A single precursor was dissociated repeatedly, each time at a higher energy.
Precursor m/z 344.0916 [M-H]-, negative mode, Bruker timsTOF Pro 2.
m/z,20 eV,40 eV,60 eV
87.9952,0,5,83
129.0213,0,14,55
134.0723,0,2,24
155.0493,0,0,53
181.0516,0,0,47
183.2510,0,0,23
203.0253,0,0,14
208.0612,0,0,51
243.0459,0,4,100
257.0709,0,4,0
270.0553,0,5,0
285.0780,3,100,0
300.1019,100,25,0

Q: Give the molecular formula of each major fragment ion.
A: 300.1019 C15H15ClN5-, 134.0723 C7H8N3-
Q: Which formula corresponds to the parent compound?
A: C16H16ClN5O2
Q: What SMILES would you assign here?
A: Cc1nn(C)c(C=Cc2cc(C(=O)O)c3c(C)nn(C)c3n2)c1Cl
